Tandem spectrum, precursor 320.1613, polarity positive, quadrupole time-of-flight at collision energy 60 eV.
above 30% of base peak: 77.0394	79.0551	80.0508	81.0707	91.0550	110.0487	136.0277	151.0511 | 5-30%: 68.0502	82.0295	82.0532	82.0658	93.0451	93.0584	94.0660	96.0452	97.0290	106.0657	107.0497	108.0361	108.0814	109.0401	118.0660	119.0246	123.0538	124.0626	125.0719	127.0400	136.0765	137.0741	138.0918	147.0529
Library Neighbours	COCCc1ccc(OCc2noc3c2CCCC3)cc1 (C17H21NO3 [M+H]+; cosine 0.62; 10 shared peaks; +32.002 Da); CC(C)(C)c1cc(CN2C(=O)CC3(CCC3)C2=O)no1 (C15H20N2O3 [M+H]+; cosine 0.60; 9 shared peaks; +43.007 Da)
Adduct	[M+H]+
Neutral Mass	319.1532
Candidate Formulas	C16H21N3O4 (+2.6 ppm), C15H26ClNO4 (-3.2 ppm), C16H21F4NO (-6.0 ppm); 30 CHNOPSFCl formulas within 10 ppm
Formula	C16H21N3O4
Precursor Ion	C16H22N3O4+
Fragments	110.0487 C5H6N2O+, 80.0508 C5H6N+, 79.0551 C6H7+
Smiles	c1cc(NC(=O)C2CC3CCC2N3C(=O)COC)cnc1OC
